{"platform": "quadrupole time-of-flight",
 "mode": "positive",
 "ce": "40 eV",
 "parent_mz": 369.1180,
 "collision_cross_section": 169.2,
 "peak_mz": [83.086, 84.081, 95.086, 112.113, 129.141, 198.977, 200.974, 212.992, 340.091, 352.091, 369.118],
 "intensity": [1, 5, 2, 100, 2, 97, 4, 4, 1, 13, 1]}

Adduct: [M+H]+
Formula: C17H25BrN2O2
Smiles: COc1ccc(CCC(=O)N2CCCC(C(C)N)C2)cc1Br
